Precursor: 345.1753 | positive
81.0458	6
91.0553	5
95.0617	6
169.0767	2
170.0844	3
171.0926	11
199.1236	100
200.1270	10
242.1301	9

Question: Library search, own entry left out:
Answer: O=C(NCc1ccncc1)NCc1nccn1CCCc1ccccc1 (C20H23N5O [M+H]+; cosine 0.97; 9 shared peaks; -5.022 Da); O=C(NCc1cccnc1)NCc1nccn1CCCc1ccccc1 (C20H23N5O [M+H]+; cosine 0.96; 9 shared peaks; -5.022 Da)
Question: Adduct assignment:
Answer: [M+H]+
Question: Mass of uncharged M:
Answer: 344.1671
Question: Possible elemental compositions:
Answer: C18H24N4OS (+2.7 ppm), C17H28O5S (+6.6 ppm), C11H25FN4O7 (-7.9 ppm), C15H20N8O2 (-8.4 ppm); 50 CHNOPSFCl formulas within 10 ppm
Question: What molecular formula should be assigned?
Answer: C18H24N4OS
Question: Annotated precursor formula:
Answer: C18H25N4OS+
Question: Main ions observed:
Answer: 242.1301 C14H16N3O+, 199.1236 C13H15N2+, 95.0617 C5H7N2+, 91.0553 C7H7+, 81.0458 C4H5N2+
Question: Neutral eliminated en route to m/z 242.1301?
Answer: C4H9NS
Question: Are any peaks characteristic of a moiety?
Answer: 91.0553 = benzyl/tropylium
Question: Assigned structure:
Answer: c1ccccc1CCCn1ccnc1CNC(=O)NCC1CSC1
Question: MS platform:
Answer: Bruker timsTOF Pro 2
Question: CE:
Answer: 40 eV
Question: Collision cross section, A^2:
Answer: 182.9
